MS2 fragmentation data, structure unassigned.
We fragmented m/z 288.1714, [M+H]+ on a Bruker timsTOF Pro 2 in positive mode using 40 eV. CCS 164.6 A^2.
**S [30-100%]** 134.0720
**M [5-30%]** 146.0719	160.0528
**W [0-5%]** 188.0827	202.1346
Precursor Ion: C16H22N3O2+
Fragments: 146.0719 C8H8N3+, 134.0720 C7H8N3+
Formula: C16H21N3O2
Groups: amide, methoxy, benzene ring, imidazole
Smiles: COCCC(=O)Nc1nc2ccccc2n1C1CCCC1
